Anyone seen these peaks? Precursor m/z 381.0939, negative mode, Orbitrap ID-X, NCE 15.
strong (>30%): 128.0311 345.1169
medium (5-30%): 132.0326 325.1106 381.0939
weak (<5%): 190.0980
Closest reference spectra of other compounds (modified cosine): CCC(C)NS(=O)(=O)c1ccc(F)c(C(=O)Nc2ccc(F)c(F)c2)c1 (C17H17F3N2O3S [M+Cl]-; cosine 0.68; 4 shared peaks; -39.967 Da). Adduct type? [M+Cl]-. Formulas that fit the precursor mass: C9H18ClF3N8O (+0.2 ppm), C18H20FN2O2P (-0.4 ppm), C17H16F2N4O2 (+1.1 ppm), C9H23FN6O3S2 (-3.5 ppm); 40 CHNOPSFCl formulas within 5 ppm. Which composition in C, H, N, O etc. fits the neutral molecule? C17H16F2N4O2. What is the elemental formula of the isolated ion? C17H16ClF2N4O2-. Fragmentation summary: 345.1169 C17H15F2N4O2-, 325.1106 C17H14FN4O2-, 190.0980 C10H12N3O-, 128.0311 C6H4F2N-. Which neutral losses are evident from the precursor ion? ClH (hydrogen chloride) to 345.1169. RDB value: 11. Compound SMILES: CN(C)Cc1noc2ccc(NC(=O)Nc3c(F)cccc3F)cc12.
